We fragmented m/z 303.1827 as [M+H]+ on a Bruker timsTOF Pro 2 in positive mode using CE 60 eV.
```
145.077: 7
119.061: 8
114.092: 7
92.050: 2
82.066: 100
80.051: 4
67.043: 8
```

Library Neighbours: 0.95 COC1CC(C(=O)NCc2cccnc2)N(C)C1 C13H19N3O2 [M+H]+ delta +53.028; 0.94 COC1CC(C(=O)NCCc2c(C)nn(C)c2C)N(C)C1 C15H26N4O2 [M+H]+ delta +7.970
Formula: C16H22N4O2
Precursor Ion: C16H23N4O2+
Smiles: c1(CNC(=O)C2CC(OC)CN2C)cn2cccc(C)c2n1
